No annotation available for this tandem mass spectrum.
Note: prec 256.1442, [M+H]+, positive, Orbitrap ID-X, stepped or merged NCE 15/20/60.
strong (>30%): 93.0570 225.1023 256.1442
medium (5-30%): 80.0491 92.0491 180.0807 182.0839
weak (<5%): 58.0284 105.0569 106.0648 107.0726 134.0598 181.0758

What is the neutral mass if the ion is [M+H]+? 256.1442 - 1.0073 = 255.1369 Da.
Mass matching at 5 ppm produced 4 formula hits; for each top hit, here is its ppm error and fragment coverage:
C15H17N3O -0.9 ppm, 100%
C7H21N5O3S +1.6 ppm, 58%
C7H19ClFN7 -2.1 ppm, 78%
C10H17F4N3 +4.2 ppm, 0%
Assigning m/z 180.0807 as C13H10N+ works for C15H17N3O; the same peak has no subformula in C7H19ClFN7.
The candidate C15H17N3O wins on explained fragment intensity; error -0.9 ppm, RDBE 9.
Major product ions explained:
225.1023 C14H13N2O+, loss of methylamine (CH5N)
182.0839 C12H10N2+, loss of C3H8NO
180.0807 C13H10N+, loss of C2H8N2O
107.0726 C7H9N+, loss of C8H9N2O
93.0570 C6H7N+, loss of C9H11N2O
92.0491 C6H6N+, loss of C9H12N2O
80.0491 C5H6N+, loss of C10H12N2O
Top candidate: N,4-dimethyl-3-{[(pyridin-4-yl)methyl]amino}benzamide, C15H17N3O, SMILES CNC(=O)c1ccc(C)c(NCc2ccncc2)c1
